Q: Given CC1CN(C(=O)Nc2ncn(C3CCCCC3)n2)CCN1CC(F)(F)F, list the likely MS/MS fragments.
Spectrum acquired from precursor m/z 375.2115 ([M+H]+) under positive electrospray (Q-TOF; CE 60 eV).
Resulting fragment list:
data = {106.047: 8, 111.031: 100, 126.053: 17, 183.111: 7}
CCS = 194.7
